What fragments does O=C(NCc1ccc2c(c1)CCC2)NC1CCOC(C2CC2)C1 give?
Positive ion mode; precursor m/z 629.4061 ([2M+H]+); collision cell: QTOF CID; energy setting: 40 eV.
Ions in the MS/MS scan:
{"mz": [74.060,79.054,81.070,107.087,125.097,132.090,191.118,315.208],
 "intensity": [0.34,0.22,0.08,0.38,0.21,0.05,0.75,1.00],
 "label": ["C3H8NO+","C6H7+","C6H9+","C8H11+","C8H13O+","C5H12N2O2+","C11H15N2O+","C19H27N2O2+"]}
Ion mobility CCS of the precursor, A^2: 262.5
